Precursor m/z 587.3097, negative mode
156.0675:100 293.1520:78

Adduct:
[2M-H]-
Which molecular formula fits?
C15H22N2O4
Deduce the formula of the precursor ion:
C30H43N4O8-
Which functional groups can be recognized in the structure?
carboxylic acid; urea; pyrrolidine
Structure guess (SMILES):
O=C(NC1CC2(CCC2)C1)N1CC2COCC2(C(=O)O)C1
Which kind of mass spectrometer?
Bruker timsTOF Pro 2
Energy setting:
20/40/60 eV combined
CCS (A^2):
242.1
